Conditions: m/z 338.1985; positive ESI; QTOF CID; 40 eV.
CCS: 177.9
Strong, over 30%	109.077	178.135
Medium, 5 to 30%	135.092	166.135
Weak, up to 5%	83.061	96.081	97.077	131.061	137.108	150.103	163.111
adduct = [M+H]+
neutral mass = 337.1903
precursor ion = C19H24N5O+
fragments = 178.135 C10H16N3+; 166.135 C9H16N3+; 135.092 C8H11N2+; 109.077 C6H9N2+; 96.081 C6H10N+
formula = C19H23N5O
rdbe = 11
groups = tertiary amine, benzene ring, piperidine, imidazole
smiles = Cn1ccnc1C1CCCN(CCc2nc(-c3ccccc3)no2)C1
